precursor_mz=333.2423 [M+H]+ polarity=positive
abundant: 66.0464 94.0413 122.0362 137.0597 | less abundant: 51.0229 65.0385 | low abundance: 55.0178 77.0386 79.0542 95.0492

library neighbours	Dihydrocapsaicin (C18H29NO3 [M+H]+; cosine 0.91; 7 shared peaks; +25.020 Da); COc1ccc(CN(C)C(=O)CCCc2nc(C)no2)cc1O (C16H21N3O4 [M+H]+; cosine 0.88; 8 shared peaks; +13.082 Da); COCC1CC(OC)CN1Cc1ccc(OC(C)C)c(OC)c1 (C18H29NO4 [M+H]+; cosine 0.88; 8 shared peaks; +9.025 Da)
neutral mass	332.2351
formula	C21H32O3
fragments	137.0597 C8H9O2+, 94.0413 C6H6O+, 66.0464 C5H6+
diagnostic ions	77.0386 = phenyl
class	Benzenoids > Phenols
name	10-Shogaol
smiles	CCCCCCCCCC=CC(=O)CCc1ccc(O)c(OC)c1
reported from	Zingiber officinale
instrument	Orbitrap ID-X, MSn scans merged into one pseudo-MS2
collision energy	stepped or merged NCE 15/20/40/60
